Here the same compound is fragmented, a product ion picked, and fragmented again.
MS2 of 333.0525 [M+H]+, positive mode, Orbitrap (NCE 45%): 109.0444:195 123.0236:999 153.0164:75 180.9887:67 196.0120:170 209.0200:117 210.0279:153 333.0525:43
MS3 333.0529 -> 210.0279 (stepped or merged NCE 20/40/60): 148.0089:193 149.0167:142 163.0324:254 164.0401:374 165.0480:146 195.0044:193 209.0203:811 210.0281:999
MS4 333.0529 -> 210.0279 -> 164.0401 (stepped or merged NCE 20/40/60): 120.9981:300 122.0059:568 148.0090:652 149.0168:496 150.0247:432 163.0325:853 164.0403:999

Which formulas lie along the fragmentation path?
C16H14FN2OS2+ -(C7H4FO)-> C9H10N2S2+ -(CH2S)-> C8H8N2S+
formula	C16H13FN2OS2
smiles	CCc1cc2c(SCC(=O)c3ccc(F)cc3)ncnc2s1
